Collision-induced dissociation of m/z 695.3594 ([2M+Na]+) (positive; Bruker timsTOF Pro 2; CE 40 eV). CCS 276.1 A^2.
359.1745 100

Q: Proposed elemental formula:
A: C18H25FN2O3
Q: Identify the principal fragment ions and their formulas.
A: 359.1745 C18H25FN2NaO3+
